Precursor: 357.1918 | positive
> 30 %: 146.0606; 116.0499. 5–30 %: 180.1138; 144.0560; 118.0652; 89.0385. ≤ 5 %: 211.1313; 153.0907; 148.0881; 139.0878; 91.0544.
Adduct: [M+H]+
Candidate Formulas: C19H24N4O3 (-0.9 ppm), C12H30ClN6O2P (-3.1 ppm), C14H27F3N4OS (-3.5 ppm); 52 CHNOPSFCl formulas within 10 ppm
Formula: C19H24N4O3
Smiles: COCCn1cc(C2OCCC2NCc2ccc(C#N)cc2OC)cn1
Instrument: Bruker timsTOF Pro 2
Collision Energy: 40 eV
Ccs: 188.7
